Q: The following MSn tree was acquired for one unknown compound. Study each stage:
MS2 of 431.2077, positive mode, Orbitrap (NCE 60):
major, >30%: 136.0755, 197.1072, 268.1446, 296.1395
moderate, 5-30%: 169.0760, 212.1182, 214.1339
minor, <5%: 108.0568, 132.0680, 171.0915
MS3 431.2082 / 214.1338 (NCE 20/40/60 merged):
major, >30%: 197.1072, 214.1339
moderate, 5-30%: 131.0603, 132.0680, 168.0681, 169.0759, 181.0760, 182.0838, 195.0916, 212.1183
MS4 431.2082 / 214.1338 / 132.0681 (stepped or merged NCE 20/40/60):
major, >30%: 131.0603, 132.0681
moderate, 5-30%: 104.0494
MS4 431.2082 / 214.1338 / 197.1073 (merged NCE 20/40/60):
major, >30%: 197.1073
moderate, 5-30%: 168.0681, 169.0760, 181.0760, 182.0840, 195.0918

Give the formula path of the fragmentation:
C25H27N4O3+, minus C12H11NO3 gives C13H16N3+, minus C5H8N gives C8H8N2+
C25H27N4O3+, minus C12H11NO3 gives C13H16N3+, minus H3N gives C13H13N2+
{"adduct": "[M+H]+", "formula": "C25H26N4O3", "smiles": "COc1cccc(N2CC(C(=O)N3CCC(c4ccc5cccnc5n4)CC3)CC2=O)c1", "name": "1-(3-methoxyphenyl)-4-[4-(1,8-naphthyridin-2-yl)piperidine-1-carbonyl]pyrrolidin-2-one"}
